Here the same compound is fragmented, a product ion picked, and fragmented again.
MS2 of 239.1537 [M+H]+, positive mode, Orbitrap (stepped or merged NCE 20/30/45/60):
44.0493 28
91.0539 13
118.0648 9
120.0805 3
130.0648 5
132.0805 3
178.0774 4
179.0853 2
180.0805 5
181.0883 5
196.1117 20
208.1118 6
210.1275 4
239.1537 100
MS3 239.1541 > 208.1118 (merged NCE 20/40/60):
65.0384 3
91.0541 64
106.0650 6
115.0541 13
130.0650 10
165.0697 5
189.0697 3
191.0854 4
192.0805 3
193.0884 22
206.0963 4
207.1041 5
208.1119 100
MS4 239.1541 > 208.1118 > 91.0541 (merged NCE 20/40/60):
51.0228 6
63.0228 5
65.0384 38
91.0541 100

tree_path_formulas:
C16H19N2+ -(CH5N)-> C15H14N+ -(C8H7N)-> C7H7+
Formula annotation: C16H18N2. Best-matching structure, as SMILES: c1(N)cccc2c1CN(C)CC2c1ccccc1. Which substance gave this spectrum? Nomifensine.
